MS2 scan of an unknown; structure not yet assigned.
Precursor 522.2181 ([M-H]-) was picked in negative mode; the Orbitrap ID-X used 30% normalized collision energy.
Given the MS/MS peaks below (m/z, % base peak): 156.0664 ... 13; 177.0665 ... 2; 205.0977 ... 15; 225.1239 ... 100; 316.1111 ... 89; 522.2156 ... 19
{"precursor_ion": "C27H32N5O4S-", "formula": "C27H33N5O4S", "class": "Carboxylic acids and derivatives / Amino acids, peptides, and analogues", "smiles": "C1(C#N)(C(=O)NC(C(=O)N2CC(O)CC2C(=O)NCc2ccc(-c3scnc3C)cc2)C(C)(C)C)CC1"}
